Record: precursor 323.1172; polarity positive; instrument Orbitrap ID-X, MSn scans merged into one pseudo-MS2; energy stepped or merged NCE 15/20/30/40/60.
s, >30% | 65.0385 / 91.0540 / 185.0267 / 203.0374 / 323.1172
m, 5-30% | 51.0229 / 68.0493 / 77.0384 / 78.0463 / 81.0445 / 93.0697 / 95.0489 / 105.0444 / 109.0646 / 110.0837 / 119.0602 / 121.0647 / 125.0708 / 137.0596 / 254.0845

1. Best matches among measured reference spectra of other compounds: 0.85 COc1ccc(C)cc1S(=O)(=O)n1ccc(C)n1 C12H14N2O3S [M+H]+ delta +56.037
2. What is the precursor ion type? [M+H]+
3. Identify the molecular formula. C14H18N4O3S
4. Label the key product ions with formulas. 254.0845 C12H16NO3S+, 185.0267 C8H9O3S+, 109.0646 C7H9O+, 105.0444 C6H5N2+, 93.0697 C7H9+, 91.0540 C7H7+, 81.0445 C4H5N2+, 68.0493 C4H6N+
5. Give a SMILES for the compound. COc1ccc(C)cc1S(=O)(=O)N1CCC(n2ccnn2)C1
